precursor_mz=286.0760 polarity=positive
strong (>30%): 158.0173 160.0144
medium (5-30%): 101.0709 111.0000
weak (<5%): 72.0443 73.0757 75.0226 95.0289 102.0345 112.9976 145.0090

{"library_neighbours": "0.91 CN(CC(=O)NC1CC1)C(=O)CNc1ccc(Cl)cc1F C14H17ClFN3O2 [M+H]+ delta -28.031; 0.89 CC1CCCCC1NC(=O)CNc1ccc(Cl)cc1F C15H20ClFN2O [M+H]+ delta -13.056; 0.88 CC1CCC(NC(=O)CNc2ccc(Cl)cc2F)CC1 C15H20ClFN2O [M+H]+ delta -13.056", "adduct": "[M+H]+", "formula": "C12H13ClFN3O2", "fragments": "158.0173 C7H6ClFN+, 111.0000 C6H4Cl+, 101.0709 C4H9N2O+, 95.0289 C6H4F+", "smiles": "O=C1CN(C(=O)CNc2c(F)cccc2Cl)CCN1", "name": "4-{2-[(2-chloro-6-fluorophenyl)amino]acetyl}piperazin-2-one", "instrument": "Bruker timsTOF Pro 2", "collision_energy": "40 eV", "ccs": "163.0"}
